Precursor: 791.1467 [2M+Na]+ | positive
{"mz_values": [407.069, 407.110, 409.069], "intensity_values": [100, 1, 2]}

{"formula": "C19H14ClFN4O2", "precursor_ion": "C38H28Cl2F2N8NaO4+", "instrument": "Bruker timsTOF Pro 2", "collision_energy": "stepped 20/40/60 eV", "ccs": "258.2"}
